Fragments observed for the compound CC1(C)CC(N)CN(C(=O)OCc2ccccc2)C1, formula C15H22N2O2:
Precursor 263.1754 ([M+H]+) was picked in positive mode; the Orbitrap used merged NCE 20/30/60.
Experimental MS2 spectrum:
65.038: 22 C5H5+
91.054: 999 C7H7+
112.112: 63 C7H14N+
156.102: 33 C8H14NO2+
202.159: 178 C14H20N+
246.149: 45 C15H20NO2+
263.175: 120 C15H23N2O2+
